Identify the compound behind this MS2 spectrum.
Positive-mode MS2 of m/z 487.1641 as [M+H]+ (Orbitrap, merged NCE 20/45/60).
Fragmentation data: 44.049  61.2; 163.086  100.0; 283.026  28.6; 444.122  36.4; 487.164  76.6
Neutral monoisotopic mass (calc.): 486.1571. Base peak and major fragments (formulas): 444.122 C24H19ClN5O2+; 44.049 C2H6N+. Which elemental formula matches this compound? C26H23ClN6O2. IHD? 18. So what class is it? Anilides. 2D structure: c1(NC(=O)c2ccc(C(=O)Nc3ccc(C4=NCCN4)cc3)c(Cl)c2)ccc(C2=NCCN2)cc1. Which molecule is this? Wander.
